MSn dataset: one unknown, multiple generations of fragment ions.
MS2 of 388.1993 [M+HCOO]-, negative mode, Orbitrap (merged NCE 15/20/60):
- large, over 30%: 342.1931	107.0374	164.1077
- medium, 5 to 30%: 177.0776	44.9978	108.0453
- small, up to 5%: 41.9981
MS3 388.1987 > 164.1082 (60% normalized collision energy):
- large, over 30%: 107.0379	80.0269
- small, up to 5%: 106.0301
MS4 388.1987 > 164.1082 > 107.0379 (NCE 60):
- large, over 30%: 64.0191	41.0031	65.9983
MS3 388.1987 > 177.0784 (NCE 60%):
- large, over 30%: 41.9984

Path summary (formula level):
C19H26N5O4- -(C9H12N4O3)-> C10H14NO- -(C4H9)-> C6H5NO-
C19H26N5O4- -(C11H17NO3)-> C8H9N4O-
What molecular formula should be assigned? C18H25N5O2
Resolved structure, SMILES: Cc1nc2n(n1)CC(NC(=O)Nc1cccc(OCC(C)C)c1)CC2
